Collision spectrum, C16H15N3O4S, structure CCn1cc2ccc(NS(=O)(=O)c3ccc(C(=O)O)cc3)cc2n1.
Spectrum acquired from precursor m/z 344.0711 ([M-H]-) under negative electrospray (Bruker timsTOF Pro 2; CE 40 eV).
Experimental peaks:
| M/Z | norm. int. | annotation |
| ----- | ----- | ----- |
| 76.0322 | 17 | C6H4- |
| 93.0351 | 10 | C6H5O- |
| 131.0484 | 9 |  |
| 139.9941 | 46 |  |
| 141.0017 | 44 | C6H5O2S- |
| 160.0879 | 13 | C9H10N3- |
| 180.0688 | 11 |  |
| 180.0822 | 6 |  |
| 206.0720 | 17 |  |
| 207.0804 | 100 |  |
| 208.1137 | 13 |  |
| 236.1184 | 13 |  |
| 250.0611 | 9 |  |
| 251.0694 | 22 |  |
| 271.0420 | 19 |  |
| 316.0389 | 4 | C14H10N3O4S- |
CCS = 184.6
